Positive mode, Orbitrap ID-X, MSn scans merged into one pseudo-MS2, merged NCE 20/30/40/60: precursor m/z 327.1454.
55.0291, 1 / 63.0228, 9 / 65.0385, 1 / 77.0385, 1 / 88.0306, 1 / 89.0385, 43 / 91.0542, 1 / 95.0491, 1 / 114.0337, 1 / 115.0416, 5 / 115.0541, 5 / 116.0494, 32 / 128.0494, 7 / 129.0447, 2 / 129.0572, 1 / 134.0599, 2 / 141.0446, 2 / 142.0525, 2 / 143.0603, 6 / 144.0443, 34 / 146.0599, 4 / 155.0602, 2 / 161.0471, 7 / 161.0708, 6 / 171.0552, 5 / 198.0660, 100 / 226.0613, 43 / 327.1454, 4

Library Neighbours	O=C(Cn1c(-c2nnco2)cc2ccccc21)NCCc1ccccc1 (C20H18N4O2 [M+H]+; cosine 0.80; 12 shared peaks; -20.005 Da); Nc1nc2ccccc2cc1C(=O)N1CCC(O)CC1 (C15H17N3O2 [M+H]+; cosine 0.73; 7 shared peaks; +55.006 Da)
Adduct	[M+H]+
Candidate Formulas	C17H18N4O3 (+0.7 ppm), C14H27FO3S2 (-1.4 ppm), C11H24Cl2N6O (-2.3 ppm), C15H23N2O4P (-4.4 ppm), C12H27ClN4S2 (+4.8 ppm); 24 CHNOPSFCl formulas within 5 ppm
Formula	C17H18N4O3
Fragments	226.0613 C12H8N3O2+; 198.0660 C11H8N3O+; 143.0603 C9H7N2+; 128.0494 C9H6N+; 116.0494 C8H6N+
Rdbe	11
Smiles	O=C(Cn1c(-c2nnco2)cc2ccccc21)NCC1CCCO1
